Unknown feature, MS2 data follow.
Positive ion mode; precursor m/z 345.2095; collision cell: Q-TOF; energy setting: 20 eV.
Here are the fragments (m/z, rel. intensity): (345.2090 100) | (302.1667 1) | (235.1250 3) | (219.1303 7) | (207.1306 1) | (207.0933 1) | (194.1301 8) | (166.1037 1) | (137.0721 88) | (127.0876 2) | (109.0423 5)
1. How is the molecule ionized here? [M+H]+
2. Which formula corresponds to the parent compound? C19H25FN4O
3. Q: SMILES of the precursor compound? CCn1ncc(C(=O)N2CCCN(Cc3ccc(F)cc3)CC2)c1C
